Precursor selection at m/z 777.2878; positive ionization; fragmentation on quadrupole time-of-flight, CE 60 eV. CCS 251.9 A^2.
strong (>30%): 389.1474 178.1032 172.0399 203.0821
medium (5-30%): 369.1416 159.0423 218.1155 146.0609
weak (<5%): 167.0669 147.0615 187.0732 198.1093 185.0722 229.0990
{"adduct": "[2M+H]+", "formula": "C21H19F3N2O2", "precursor_ion": "C42H39F6N4O4+", "fragments": "389.1474 C21H20F3N2O2+, 218.1155 C11H15F3N+, 178.1032 C11H13FN+", "smiles": "CC(Cc1ccccc1C(F)(F)F)N(C)C(=O)c1c[nH]c(=O)c2ccccc12"}
